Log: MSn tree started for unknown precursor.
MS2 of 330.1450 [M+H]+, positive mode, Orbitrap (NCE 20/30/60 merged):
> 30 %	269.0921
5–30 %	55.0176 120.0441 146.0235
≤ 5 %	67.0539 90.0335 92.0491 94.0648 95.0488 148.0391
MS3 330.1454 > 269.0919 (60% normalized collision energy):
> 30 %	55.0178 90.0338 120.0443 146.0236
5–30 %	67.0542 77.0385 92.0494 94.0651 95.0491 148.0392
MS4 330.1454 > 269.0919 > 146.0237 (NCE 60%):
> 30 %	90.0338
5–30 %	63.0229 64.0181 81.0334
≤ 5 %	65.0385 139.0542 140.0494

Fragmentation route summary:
C17H20N3O4+ -(C2H7NO)-> C15H13N2O3+ -(C7H9NO)-> C8H4NO2+
1. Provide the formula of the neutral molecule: C17H19N3O4
2. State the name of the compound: N-{2-[methoxy(methyl)carbamoyl]phenyl}-4,5,6,7-tetrahydro-1,2-benzoxazole-3-carboxamide
3. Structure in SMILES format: CON(C)C(=O)c1ccccc1NC(=O)c1noc2c1CCCC2
